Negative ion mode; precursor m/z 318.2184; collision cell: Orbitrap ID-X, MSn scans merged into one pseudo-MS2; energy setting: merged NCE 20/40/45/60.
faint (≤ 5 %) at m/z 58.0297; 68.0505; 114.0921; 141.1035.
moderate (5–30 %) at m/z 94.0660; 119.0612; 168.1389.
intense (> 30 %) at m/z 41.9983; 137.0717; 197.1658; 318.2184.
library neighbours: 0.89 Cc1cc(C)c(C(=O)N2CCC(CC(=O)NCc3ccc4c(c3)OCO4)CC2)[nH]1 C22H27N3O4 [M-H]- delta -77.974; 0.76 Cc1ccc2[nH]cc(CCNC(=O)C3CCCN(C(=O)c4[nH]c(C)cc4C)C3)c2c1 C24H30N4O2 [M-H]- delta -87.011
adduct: [M-H]-
candidate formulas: C18H29N3O2 (-0.9 ppm), C13H30ClN7 (+1.7 ppm), C11H26FN9O (+3.9 ppm); 5 CHNOPSFCl formulas within 5 ppm
formula: C18H29N3O2
precursor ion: C18H28N3O2-
fragments: 197.1658 C11H21N2O-; 137.0717 C7H9N2O-; 41.9983 CNO-
smiles: CCCCNC(=O)CC1CCN(C(=O)c2[nH]c(C)cc2C)CC1
